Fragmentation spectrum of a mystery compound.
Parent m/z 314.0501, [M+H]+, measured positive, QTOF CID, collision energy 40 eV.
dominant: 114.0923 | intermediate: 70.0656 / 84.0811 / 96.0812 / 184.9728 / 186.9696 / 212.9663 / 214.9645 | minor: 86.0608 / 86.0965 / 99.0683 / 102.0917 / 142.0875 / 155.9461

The [M+H]+ assignment implies a neutral mass of 314.0501 - 1.0073 = 313.0428 Da.
Allowing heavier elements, C12H16BrN3O2 fits at +0.7 ppm (RDBE 6).
Consistent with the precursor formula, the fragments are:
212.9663 C7H6BrN2O+, loss of C5H11NO
184.9728 C6H6BrN2+, loss of C6H11NO2
114.0923 C6H12NO+, loss of C6H5BrN2O
99.0683 C5H9NO+, loss of C7H8BrN2O
96.0812 C6H10N+, loss of C6H7BrN2O2
84.0811 C5H10N+, loss of C7H7BrN2O2
70.0656 C4H8N+, loss of C8H9BrN2O2
What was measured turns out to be CC1CN(CC(=O)Nc2ccc(Br)cn2)CCO1, i.e. C12H16BrN3O2.
Stereochemistry: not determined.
